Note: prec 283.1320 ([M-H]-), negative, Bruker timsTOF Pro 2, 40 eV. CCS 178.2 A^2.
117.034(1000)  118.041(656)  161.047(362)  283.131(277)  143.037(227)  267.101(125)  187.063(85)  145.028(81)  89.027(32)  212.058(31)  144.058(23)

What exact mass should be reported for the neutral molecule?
284.1386
Formula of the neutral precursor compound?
C14H16N6O
Fragment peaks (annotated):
267.101 C13H11N6O-, 187.063 C9H7N4O-, 161.047 C7H5N4O-, 143.037 C7H3N4-, 118.041 C6H4N3-, 89.027 C6H3N-
Q: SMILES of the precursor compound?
CCn1cc(C(C)NC(=O)c2cnc3[nH]ncc3c2)cn1
Compound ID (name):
N-[1-(1-ethyl-1H-pyrazol-4-yl)ethyl]-1H-pyrazolo[3,4-b]pyridine-5-carboxamide
